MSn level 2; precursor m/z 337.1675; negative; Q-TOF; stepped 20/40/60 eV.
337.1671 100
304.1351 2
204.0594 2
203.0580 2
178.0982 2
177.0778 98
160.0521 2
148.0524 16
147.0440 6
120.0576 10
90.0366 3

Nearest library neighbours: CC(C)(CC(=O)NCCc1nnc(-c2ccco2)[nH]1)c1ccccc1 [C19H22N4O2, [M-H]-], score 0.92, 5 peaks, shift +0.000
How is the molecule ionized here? [M-H]-
Formula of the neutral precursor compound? C19H22N4O2
What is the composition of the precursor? C19H21N4O2-
Substructures: amide, benzene ring, furan
Molecular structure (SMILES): CCCC(C(=O)NCCc1nnc(-c2ccco2)[nH]1)c1ccccc1
